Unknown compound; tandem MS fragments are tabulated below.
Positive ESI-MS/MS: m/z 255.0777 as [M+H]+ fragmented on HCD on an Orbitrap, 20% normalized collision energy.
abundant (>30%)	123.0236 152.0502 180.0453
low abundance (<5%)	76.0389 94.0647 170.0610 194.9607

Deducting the [M+H]+ adduct from the precursor gives 255.0777 - 1.0073 = 254.0704 Da.
How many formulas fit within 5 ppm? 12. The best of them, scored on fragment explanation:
C11H11FN2O4 +0.5 ppm, 99%
C7H16ClN4O2P +1.9 ppm, 29%
C6H12ClFN6O2 +3.9 ppm, 29%
C12H7FN6 -4.7 ppm, 72%
The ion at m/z 180.0453 discriminates the candidates: C11H11FN2O4 gives C9H7FNO2+, while C12H7FN6 offers no subformula.
The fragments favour C11H11FN2O4 (+0.5 ppm; RDBE 7).
Annotated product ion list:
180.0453 C9H7FNO2+, loss of glycine (C2H5NO2)
152.0502 C8H7FNO+, loss of C3H5NO3
123.0236 C7H4FO+, loss of C4H8N2O3
94.0647 C6H8N+, loss of C5H4FNO4
76.0389 C2H6NO2+, loss of C9H6FNO2
Annotated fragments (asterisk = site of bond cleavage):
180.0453 *C(=O)CNC(=O)c1ccc(F)cc1
152.0502 *CNC(=O)c1ccc(F)cc1
123.0236 *C(=O)c1ccc(F)cc1
76.0389 *NCC(=O)O
So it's O=C(O)CNC(=O)CNC(=O)c1ccc(F)cc1, which fits C11H11FN2O4.
